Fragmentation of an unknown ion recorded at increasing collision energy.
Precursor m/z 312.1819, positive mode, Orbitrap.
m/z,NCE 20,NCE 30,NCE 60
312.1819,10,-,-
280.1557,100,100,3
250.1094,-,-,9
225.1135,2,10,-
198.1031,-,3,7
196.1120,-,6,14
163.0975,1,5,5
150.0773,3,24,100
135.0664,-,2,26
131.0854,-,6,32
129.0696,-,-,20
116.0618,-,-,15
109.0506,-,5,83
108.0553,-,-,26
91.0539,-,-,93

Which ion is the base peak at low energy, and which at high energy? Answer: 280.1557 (C16H18N5+) and 150.0773 (C6H8N5+), respectively.
How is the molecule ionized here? [M+H]+. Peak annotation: 280.1557 C16H18N5+, 150.0773 C6H8N5+, 135.0664 C6H7N4+, 131.0854 C10H11+, 129.0696 C10H9+, 116.0618 C9H8+, 91.0539 C7H7+. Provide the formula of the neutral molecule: C17H21N5O. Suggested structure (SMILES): c1ccccc1C(CC)(CNc1cc(C)nc2ncnn12)OC.
